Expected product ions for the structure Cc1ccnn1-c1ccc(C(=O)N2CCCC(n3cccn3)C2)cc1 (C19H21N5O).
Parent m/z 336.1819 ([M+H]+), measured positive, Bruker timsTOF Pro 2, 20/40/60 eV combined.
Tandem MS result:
89.0391 3 (C7H5+)
116.0504 15 (C8H6N+)
128.0631 2
130.0663 6 (C9H8N+)
142.0534 2 (C9H6N2+)
155.0614 2 (C10H7N2+)
156.0686 3 (C10H8N2+)
157.0769 13 (C10H9N2+)
185.0718 100 (C11H9N2O+)
336.1823 14 (C19H22N5O+)
